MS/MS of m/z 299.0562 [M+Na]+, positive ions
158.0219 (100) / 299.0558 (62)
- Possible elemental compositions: C14H13ClN2O2 (+1.5 ppm), C6H17ClN4O4S (+3.9 ppm), C8H14F2O8 (+4.7 ppm), C12H9F5N2 (-5.8 ppm), C6H18Cl2N6S (-7.6 ppm); 46 CHNOPSFCl formulas within 10 ppm
- State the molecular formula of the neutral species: C14H13ClN2O2
- Annotate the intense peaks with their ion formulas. 158.0219 C7H5NNaO2+
- Functional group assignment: amide, benzene ring, pyridine, aryl chloride
- Molecular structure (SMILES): Cc1ccc(C(=O)Nc2cccc(C)c2Cl)c(=O)[nH]1
- Which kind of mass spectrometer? Bruker timsTOF Pro 2
- Which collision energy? stepped 20/40/60 eV
- Collision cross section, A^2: 172.4
